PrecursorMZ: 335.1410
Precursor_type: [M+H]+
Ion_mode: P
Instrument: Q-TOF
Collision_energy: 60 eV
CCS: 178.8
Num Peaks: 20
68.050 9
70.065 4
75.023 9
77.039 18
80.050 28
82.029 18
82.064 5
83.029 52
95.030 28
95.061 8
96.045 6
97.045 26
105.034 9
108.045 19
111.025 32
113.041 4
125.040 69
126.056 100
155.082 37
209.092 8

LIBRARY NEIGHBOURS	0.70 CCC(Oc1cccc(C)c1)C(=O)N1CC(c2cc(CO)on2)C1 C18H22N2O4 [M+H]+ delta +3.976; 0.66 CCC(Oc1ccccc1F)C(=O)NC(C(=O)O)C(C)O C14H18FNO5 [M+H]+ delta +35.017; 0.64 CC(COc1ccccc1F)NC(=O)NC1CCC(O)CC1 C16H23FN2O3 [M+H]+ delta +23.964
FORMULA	C17H19FN2O4
FRAGMENTS	155.082 C7H11N2O2+; 125.040 C7H6FO+; 111.025 C6H4FO+; 97.045 C6H6F+; 95.030 C6H4F+; 83.029 C5H4F+; 82.029 C4H4NO+; 80.050 C5H6N+
DIAGNOSTIC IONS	77.039 = phenyl
RDBE	9
GROUPS	amide; alcohol; benzene ring; aryl fluoride
SMILES	C(C)C(Oc1ccccc1F)C(=O)N1CC(c2cc(CO)on2)C1
